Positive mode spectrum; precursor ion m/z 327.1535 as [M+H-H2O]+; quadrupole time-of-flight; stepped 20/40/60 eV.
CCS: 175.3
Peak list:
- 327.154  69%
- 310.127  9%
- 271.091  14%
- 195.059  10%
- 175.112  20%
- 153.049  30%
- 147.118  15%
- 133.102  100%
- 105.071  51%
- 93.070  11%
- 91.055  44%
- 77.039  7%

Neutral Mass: 344.1558
Formula: C19H24N2O2S
Smiles: CCc1cc(C#N)c(NC(=O)CC23CC4CC(CC(O)(C4)C2)C3)s1
Name: N-(3-cyano-5-ethylthiophen-2-yl)-2-(3-hydroxyadamantan-1-yl)acetamide
